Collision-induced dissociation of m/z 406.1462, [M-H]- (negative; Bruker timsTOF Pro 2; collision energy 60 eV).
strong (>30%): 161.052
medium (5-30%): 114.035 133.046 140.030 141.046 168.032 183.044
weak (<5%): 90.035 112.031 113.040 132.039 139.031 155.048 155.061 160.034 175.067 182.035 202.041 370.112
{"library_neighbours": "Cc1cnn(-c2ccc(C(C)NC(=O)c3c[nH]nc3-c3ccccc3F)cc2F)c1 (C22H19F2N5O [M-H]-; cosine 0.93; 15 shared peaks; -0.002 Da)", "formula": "C22H19F2N5O", "fragments": "370.112 C21H13FN5O-, 183.044 C10H5N3O-, 161.052 C9H6FN2-, 155.061 C10H7N2-, 141.046 C9H5N2-, 139.031 C9H3N2-, 114.035 C8H4N-", "rdbe": "15", "groups": "amide; benzene ring; imidazole; pyrazole; aryl fluoride", "name": "N-{1-[3-fluoro-4-(2-methyl-1H-imidazol-1-yl)phenyl]ethyl}-3-(2-fluorophenyl)-1H-pyrazole-4-carboxamide", "smiles": "Cc1nccn1-c1ccc(C(C)NC(=O)c2c[nH]nc2-c2ccccc2F)cc1F"}
